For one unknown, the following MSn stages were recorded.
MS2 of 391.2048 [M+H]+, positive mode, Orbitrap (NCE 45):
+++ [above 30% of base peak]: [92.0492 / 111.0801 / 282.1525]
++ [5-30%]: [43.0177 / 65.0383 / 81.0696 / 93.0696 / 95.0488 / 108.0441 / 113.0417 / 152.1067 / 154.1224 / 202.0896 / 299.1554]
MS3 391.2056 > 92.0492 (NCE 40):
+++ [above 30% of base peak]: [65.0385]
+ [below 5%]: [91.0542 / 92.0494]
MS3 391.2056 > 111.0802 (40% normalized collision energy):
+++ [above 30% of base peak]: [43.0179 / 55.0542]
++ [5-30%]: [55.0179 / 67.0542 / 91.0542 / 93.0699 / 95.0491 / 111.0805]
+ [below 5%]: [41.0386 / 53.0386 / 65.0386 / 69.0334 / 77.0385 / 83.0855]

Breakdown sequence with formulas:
C21H31N2O3S+ -(C15H25NO3S)-> C6H6N+
C21H31N2O3S+ -(C14H20N2O2S)-> C7H11O+
- Formula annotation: C21H30N2O3S
- Compound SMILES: CC12CC(CN3CCOC4(CCS(=O)(=Nc5ccccc5)CC4)C3)(CO1)C2
